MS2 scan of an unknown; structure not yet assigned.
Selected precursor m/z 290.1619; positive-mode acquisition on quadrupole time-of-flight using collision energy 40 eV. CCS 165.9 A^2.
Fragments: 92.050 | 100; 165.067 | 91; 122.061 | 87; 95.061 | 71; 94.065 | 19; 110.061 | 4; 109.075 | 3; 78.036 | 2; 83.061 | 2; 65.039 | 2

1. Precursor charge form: [M+H]+
2. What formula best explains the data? C14H19N5O2
3. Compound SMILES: COc1ncccc1CNC(=O)N(C)Cc1cnn(C)c1
